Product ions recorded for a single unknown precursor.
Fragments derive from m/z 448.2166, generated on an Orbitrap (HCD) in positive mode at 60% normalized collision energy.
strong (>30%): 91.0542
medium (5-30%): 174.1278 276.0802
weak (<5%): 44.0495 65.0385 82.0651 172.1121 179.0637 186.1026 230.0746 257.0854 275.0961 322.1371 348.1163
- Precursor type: [M+H]+
- Molecular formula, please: C25H29N5OS
- Which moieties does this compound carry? amide; tertiary amine; benzene ring; pyridine; piperidine; pyrrolidine; thiazole
- Give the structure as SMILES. O=C(NC1CCN(Cc2ccccc2)CC1)c1csc(-c2ccc(N3CCCC3)nc2)n1
- Common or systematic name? N-(1-BENZYLPIPERIDIN-4-YL)-2-[6-(PYRROLIDIN-1-YL)PYRIDIN-3-YL]-1,3-THIAZOLE-4-CARBOXAMIDE
